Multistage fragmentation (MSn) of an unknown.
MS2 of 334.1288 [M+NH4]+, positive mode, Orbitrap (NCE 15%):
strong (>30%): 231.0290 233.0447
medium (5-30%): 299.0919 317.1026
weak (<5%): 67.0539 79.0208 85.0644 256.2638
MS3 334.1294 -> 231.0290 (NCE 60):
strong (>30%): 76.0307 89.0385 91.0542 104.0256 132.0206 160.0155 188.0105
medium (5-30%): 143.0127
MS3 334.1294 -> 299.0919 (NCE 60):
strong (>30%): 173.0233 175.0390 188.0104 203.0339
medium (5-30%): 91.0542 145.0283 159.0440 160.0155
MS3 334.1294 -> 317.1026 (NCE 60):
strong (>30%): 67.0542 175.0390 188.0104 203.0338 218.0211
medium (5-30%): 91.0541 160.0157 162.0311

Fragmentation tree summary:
C17H20NO6+ -(C5H13NO)-> C12H7O5+
C17H20NO6+ -(H5NO)-> C17H15O5+
C17H20NO6+ -(H3N)-> C17H17O6+
formula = C17H16O6
np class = Shikimates and Phenylpropanoids / Coumarins / Furocoumarins
name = Byakangelicol
smiles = COc1c2ccoc2c(OCC2OC2(C)C)c2oc(=O)ccc12
main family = Apiaceae
